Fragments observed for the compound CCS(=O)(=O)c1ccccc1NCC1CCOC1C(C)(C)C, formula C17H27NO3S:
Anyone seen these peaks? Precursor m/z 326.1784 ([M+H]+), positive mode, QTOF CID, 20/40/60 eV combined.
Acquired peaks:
peak_list = [(198.0589, 100, "C9H12NO2S+"), (152.0172, 10, "C7H6NOS+"), (124.0220, 9, "C6H6NS+"), (326.1788, 7, "C17H28NO3S+"), (92.0500, 6, "C6H6N+"), (186.0586, 5, "C8H12NO2S+"), (109.0110, 4, "C6H5S+"), (80.0502, 4, "C5H6N+"), (119.0369, 4), (140.0169, 4, "C6H6NOS+"), (134.0064, 3, "C7H4NS+"), (308.1686, 2, "C17H26NO2S+")]
